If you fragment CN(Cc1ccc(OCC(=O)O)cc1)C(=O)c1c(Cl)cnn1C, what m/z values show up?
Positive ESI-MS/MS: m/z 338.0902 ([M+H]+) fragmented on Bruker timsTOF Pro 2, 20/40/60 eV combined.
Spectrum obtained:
ABUNDANT (above 30% of base peak): m/z 338.0906 [C15H17ClN3O4+] 165.0552 [C9H9O3+] 107.0495 [C7H7O+]
LESS ABUNDANT (5-30%): m/z 143.0014 [C5H4ClN2O+] 77.0389 [C6H5+]
LOW ABUNDANCE (below 5%): m/z 117.0214 [C4H6ClN2+] 91.0546 [C7H7+]
Ion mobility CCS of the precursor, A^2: 164.7
